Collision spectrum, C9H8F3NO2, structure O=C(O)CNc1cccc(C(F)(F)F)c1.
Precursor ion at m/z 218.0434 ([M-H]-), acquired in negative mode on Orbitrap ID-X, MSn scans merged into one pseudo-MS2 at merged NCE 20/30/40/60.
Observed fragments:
174.0532:100[C8H7F3N-] 218.0430:77[C9H7F3NO2-] 145.0268:37[C7H4F3-] 102.0348:29[C7H4N-] 142.0471:16[C7H6F2N-] 68.9956:12[CF3-] 122.0410:9[C7H5FN-]
